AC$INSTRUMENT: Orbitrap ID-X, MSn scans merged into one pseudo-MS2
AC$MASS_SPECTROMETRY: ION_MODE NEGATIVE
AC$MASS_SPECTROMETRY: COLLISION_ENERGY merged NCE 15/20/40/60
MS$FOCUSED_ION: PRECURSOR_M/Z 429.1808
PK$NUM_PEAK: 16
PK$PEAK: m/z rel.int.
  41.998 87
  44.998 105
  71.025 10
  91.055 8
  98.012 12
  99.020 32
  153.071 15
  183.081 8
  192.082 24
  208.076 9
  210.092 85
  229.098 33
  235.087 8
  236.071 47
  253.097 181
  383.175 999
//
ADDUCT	[M+HCOO]-
NEUTRAL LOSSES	CH2O2 (formic acid from the adduct) to 383.175
FORMULA	C25H24N2O2
SMILES	O=C(CNC(=O)c1ccc(-c2ccccc2)cc1)NC1CCCc2ccccc21
